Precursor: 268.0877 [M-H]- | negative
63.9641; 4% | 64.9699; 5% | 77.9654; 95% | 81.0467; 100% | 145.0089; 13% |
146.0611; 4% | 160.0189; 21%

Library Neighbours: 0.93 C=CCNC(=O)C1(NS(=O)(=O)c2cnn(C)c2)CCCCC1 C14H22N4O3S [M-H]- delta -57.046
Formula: C10H15N5O2S
Precursor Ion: C10H14N5O2S-
Fragments: 160.0189 C4H6N3O2S-, 145.0089 C4H5N2O2S-, 81.0467 C4H5N2-, 77.9654 NO2S-, 64.9699 HO2S-
Rdbe: 6
Smiles: CC(NS(=O)(=O)c1cnn(C)c1)c1cnn(C)c1
Instrument: Bruker timsTOF Pro 2
Collision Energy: 40 eV
Ccs: 162.0
